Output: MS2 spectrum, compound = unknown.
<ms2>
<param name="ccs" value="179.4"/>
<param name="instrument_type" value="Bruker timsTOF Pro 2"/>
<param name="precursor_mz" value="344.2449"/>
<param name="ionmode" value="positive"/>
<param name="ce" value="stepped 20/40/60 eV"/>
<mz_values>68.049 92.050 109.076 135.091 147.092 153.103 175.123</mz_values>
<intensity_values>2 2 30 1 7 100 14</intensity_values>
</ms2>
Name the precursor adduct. [M+H]+. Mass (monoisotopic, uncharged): 343.2372. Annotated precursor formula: C19H30N5O+. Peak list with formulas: 175.123 C11H15N2+, 153.103 C8H13N2O+, 147.092 C9H11N2+, 109.076 C6H9N2+. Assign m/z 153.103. C8H13N2O+. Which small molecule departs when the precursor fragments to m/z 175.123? C8H15N3O. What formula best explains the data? C19H29N5O. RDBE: 8. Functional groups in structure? alcohol; secondary amine; aniline nitrogen; pyridine; piperidine; pyrazole. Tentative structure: Cc1nn(CCO)c(C)c1CNCc1cccnc1N1CCCCC1.
